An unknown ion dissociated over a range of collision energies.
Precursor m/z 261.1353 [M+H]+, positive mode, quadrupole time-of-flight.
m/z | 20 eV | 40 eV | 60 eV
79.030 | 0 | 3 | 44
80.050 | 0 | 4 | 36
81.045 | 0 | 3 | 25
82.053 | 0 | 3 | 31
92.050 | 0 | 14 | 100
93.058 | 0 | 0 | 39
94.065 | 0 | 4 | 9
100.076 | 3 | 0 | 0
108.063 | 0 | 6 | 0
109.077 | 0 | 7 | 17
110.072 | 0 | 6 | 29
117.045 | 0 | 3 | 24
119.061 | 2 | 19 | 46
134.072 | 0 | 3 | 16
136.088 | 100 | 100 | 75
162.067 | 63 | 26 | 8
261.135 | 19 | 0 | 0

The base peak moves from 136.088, C7H10N3+, at the lowest energy to 92.050, C6H6N+, at the highest.
Formula	C13H16N4O2
Smiles	C#CCC(CO)NC(=O)Nc1ccc(C2CC2)nn1
